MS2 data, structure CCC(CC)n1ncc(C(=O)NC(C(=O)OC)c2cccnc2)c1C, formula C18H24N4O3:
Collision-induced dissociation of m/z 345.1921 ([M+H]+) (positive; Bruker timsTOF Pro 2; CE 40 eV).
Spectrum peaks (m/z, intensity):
INTENSE:
109.0407 [C5H5N2O+] 215.0936 [C11H11N4O+] 285.1718 [C16H21N4O+]
MODERATE:
79.0426 [C5H5N+] 105.0457 [C6H5N2+] 106.0534 [C6H6N2+] 108.0457 [C6H6NO+] 111.0564 [C5H7N2O+] 170.0723 179.1188 [C10H15N2O+] 187.0987 [C10H11N4+] 197.0829 [C11H9N4+] 198.0732 199.0988 [C11H11N4+] 243.0885 [C12H11N4O2+] 313.1663 [C17H21N4O2+]
Ion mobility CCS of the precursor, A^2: 194.0
